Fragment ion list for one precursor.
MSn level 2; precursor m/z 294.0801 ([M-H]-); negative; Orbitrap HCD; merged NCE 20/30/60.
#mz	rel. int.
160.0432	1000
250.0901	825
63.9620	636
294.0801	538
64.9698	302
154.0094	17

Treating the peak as [M-H]- leaves a neutral of 294.0801 + 1.0073 = 295.0874 Da.
Candidates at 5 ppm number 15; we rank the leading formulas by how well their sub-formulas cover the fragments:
C9H18ClN5O2S +1.4 ppm, 100%
C14H17NO4S -1.5 ppm, 100%
C8H18N5O3PS +2.0 ppm, 100%
C9H17F4NO3S +2.9 ppm, 70%
Tie-break: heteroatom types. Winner C14H17NO4S (-1.5 ppm, RDBE 7); runner-up C9H18ClN5O2S needs more element kinds.
What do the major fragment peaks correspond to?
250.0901 C13H16NO2S-, loss of carbon dioxide (CO2)
160.0432 C6H10NO2S-, loss of C8H6O2
64.9698 HO2S-, loss of C14H15NO2
63.9620 O2S-, loss of C14H16NO2
Fragment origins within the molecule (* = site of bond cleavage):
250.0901 *c1cc(S(=O)(=O)N2CC3CCC2C3)ccc1C
160.0432 *S(=O)(=O)N1CC2CCC1C2
Pretty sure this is Cc1ccc(S(=O)(=O)N2CC3CCC2C3)cc1C(=O)O - formula checks out as C14H17NO4S.
